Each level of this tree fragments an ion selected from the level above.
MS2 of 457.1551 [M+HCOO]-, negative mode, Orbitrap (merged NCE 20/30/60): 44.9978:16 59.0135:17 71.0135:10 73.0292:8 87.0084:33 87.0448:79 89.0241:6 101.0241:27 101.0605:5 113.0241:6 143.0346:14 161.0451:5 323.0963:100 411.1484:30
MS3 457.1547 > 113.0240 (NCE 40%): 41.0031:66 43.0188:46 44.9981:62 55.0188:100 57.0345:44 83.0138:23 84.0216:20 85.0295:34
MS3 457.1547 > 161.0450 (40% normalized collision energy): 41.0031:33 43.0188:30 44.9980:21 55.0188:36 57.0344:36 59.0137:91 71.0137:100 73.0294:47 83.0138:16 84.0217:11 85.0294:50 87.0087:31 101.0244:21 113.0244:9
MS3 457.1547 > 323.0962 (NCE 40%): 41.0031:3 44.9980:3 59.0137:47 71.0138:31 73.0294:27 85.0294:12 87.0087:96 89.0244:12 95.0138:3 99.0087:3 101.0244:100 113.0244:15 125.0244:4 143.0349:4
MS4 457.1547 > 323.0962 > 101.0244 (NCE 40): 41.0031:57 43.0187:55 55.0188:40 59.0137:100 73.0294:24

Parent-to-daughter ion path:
C17H29O14- -(C12H24O11)-> C5H5O3-
C17H29O14- -(C11H20O9)-> C6H9O5-
C17H29O14- -(C5H10O4)-> C12H19O10- -(C8H14O7)-> C4H5O3-
formula	C16H28O12
class	Organooxygen compounds / Carbohydrates and carbohydrate conjugates
smiles	O(CC1OC(OC2OC(CO)C(O)C(O)C2O)C(O)C(O)C1O)C(=O)C(C)C
